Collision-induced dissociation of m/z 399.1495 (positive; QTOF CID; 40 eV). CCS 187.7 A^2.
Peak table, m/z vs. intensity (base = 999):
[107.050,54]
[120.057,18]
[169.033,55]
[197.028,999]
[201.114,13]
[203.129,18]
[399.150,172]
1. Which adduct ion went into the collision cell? [M+H]+
2. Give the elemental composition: C20H22N4O3S
3. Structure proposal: Cc1ccc(S(C)(=O)=O)cc1C(=O)N1CCC(c2nnc3ccccn23)CC1
